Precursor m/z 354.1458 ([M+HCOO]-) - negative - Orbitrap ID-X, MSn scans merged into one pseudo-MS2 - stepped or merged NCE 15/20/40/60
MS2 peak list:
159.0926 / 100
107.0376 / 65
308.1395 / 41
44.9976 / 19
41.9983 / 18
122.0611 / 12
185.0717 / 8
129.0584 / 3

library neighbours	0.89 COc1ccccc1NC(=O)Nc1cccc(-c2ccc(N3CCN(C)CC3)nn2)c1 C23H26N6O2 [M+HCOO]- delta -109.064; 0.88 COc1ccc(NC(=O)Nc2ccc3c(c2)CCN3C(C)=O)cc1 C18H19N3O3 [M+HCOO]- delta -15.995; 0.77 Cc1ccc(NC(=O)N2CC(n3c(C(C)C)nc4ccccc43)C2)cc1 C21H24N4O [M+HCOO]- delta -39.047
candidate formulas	C10H20F5N3O2 (+0.1 ppm), C18H19N3O2 (-0.4 ppm), C9H21FN7O2P (-0.8 ppm), C12H25Cl2N5 (-3.6 ppm); 14 CHNOPSFCl formulas within 5 ppm
formula	C18H19N3O2
fragments	308.1395 C18H18N3O2-, 159.0926 C10H11N2-, 122.0611 C7H8NO-, 107.0376 C6H5NO-, 41.9983 CNO-
smiles	COc1ccccc1NC(=O)NCCc1c[nH]c2ccccc12
